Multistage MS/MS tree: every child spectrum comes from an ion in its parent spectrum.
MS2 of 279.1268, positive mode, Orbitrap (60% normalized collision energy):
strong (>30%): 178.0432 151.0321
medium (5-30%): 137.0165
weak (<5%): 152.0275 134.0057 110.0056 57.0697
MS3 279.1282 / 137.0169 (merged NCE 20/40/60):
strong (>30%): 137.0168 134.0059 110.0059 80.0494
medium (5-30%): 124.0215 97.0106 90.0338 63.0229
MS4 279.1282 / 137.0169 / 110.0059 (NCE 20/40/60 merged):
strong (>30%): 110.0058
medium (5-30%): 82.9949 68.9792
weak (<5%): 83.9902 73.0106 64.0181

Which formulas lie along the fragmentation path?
C13H19N4OS+, minus C7H14N2O gives C6H5N2S+, minus CHN gives C5H4NS+
{"adduct": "[M+H]+", "formula": "C13H18N4OS", "smiles": "CC(Nc1ncnc2ccsc12)C(=O)NC(C)(C)C"}
